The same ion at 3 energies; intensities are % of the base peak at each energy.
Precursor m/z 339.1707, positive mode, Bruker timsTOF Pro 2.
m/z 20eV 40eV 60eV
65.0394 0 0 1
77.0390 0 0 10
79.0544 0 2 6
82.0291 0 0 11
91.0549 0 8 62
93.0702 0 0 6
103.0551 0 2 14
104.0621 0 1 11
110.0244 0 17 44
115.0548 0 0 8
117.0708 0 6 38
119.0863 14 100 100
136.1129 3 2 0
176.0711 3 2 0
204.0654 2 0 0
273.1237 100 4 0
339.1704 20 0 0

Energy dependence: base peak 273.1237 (C15H17N2O3+) at low CE -> 119.0863 (C9H11+) at high CE.
Precursor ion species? [M+H]+. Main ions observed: 273.1237 C15H17N2O3+; 119.0863 C9H11+; 117.0708 C9H9+; 110.0244 C5H4NO2+; 104.0621 C8H8+; 103.0551 C8H7+; 91.0549 C7H7+; 82.0291 C4H4NO+. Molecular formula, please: C20H22N2O3. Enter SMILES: Cc1ccc(CCNC(=O)CN2C(=O)C3C4C=CC(C4)C3C2=O)cc1.
